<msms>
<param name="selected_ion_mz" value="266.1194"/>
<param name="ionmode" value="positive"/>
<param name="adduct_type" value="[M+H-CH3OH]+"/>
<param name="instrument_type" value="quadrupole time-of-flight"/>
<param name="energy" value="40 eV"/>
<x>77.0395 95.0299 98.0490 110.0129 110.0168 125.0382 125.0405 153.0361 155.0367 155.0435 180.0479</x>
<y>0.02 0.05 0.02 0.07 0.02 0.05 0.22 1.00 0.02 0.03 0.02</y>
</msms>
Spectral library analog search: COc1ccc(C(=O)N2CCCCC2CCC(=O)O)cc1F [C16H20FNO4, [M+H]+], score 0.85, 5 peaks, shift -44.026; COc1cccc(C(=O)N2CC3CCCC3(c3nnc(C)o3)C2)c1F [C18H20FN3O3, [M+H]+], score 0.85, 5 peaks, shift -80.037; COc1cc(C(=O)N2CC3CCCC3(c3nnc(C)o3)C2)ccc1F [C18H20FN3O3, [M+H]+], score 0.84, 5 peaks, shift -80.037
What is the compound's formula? C15H20FNO4
The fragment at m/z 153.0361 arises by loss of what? C6H11NO
Double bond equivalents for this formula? 6
Structure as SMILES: O(C)c1ccc(C(=O)NC(CC(C)C)C(=O)OC)cc1F
Compound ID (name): methyl 2-[(3-fluoro-4-methoxyphenyl)formamido]-4-methylpentanoate
